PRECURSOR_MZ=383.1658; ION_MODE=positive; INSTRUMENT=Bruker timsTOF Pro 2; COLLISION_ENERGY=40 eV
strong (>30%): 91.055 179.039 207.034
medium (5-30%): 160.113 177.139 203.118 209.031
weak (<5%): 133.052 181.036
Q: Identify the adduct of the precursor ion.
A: [M+H]+
Q: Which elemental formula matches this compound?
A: C19H22N6OS
Q: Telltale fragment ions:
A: 91.055 = benzyl/tropylium
Q: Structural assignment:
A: Cn1ncc2c(SCC(=O)NC3CCN(Cc4ccccc4)C3)ncnc21
Q: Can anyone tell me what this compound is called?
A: N-(1-benzylpyrrolidin-3-yl)-2-({1-methyl-1H-pyrazolo[3,4-d]pyrimidin-4-yl}sulfanyl)acetamide
